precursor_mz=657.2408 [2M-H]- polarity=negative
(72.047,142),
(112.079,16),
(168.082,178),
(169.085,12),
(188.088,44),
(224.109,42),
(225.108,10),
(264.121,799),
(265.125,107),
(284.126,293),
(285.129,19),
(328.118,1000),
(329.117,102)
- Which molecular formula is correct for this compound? C16H18F3NO3
- Write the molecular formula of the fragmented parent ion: C32H35F6N2O6-
- Fragment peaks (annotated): 284.126 C15H17F3NO-; 224.109 C15H14NO-; 188.088 C12H11FN-; 168.082 C12H10N-; 72.047 C3H6NO-
- Structure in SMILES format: CC(C(=O)O)C(=O)NC1CCCC1c1ccccc1C(F)(F)F
- Instrument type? Bruker timsTOF Pro 2
- Energy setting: stepped 20/40/60 eV
- CCS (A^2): 240.6
